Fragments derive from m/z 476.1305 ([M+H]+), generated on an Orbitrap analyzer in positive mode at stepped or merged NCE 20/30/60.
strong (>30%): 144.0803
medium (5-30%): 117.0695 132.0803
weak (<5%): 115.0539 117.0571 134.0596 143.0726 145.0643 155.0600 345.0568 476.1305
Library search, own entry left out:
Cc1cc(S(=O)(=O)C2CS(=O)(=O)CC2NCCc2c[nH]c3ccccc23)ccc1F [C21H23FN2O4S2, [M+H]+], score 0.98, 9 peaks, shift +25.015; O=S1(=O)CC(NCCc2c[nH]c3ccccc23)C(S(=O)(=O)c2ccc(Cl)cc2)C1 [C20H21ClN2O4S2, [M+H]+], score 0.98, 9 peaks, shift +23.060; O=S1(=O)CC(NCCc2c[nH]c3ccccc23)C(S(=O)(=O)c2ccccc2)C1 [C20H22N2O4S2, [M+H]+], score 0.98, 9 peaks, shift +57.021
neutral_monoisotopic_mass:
475.1236
Best-fit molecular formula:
C22H25N3O5S2
Substructures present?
amide, sulfone, secondary amine, benzene ring, indole
Candidate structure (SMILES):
CC(=O)Nc1ccc(S(=O)(=O)C2CS(=O)(=O)CC2NCCc2c[nH]c3ccccc23)cc1
